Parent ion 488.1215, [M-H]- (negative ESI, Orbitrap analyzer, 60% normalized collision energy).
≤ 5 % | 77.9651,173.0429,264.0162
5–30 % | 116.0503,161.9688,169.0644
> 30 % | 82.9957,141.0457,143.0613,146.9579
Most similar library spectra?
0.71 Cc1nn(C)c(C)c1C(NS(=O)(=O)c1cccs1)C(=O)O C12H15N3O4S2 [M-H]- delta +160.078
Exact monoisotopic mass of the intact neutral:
489.1293
Candidate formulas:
C15H27ClF2N7O3PS (-0.5 ppm), C25H23N5O2S2 (-1.1 ppm), C25H29ClNO3PS (-1.3 ppm), C11H30Cl2FN9O3S2 (+2.8 ppm), C23H24ClN3O7 (-3.1 ppm); 190 CHNOPSFCl formulas within 5 ppm
So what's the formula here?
C25H23N5O2S2
PRECURSOR_FORMULA:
C25H22N5O2S2-
Q: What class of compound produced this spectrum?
Benzodiazepines / 1,4-benzodiazepines
What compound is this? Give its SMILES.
N#Cc1ccc2c(c1)CN(S(=O)(=O)c1cccs1)C(Cc1ccccc1)CN2Cc1cnc[nH]1
